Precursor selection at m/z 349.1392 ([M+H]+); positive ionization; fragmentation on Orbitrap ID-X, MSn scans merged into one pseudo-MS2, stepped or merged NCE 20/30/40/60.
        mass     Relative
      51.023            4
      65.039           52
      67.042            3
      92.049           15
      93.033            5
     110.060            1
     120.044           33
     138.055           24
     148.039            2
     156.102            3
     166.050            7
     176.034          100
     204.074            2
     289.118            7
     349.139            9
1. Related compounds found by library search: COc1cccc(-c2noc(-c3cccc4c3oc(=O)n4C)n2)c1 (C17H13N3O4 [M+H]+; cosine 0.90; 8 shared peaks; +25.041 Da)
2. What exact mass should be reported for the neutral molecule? 348.1321
3. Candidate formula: C17H20N2O6
4. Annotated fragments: 176.034 C9H6NO3+; 138.055 C7H8NO2+; 120.044 C7H6NO+; 92.049 C6H6N+; 65.039 C5H5+
5. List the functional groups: ester; amide; alcohol; methoxy; benzene ring; piperidine
6. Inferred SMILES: c1(=O)oc2c(C(=O)N3CCC(C(O)C(=O)OC)CC3)cccc2n1C
7. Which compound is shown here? methyl 2-hydroxy-2-[1-(3-methyl-2-oxo-2,3-dihydro-1,3-benzoxazole-7-carbonyl)piperidin-4-yl]acetate
